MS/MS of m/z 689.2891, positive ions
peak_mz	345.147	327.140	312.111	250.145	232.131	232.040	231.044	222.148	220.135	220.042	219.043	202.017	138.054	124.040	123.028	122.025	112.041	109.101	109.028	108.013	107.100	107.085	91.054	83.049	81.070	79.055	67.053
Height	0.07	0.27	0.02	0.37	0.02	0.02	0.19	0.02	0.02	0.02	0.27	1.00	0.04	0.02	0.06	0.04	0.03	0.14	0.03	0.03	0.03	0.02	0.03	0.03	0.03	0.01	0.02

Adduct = [2M+H]+
Formula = C15H24N2O5S
Precursor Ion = C30H49N4O10S2+
Fragments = 250.145 C14H20NO3+, 219.043 C7H11N2O4S+, 202.017 C7H8NO4S+
Smiles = CS(=O)(=O)NCc1ccc(C(=O)NCC2CCCC(CO)C2)o1
Name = N-{[(1S,3R)-3-(hydroxymethyl)cyclohexyl]methyl}-5-(methanesulfonamidomethyl)furan-2-carboxamide
Instrument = Bruker timsTOF Pro 2
Collision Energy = 60 eV
Ccs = 234.9
